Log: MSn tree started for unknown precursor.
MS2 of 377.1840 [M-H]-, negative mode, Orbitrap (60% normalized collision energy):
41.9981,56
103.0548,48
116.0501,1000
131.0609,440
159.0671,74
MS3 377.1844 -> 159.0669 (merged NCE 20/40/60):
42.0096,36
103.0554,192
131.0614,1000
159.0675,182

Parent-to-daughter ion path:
C19H21N8O- -(C11H14N4O)-> C8H7N4-
{"formula": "C19H22N8O", "smiles": "c1ccnnc1N1CCCC(NC(=O)Cn2nnc(-c3ccc(C)cc3)n2)C1"}
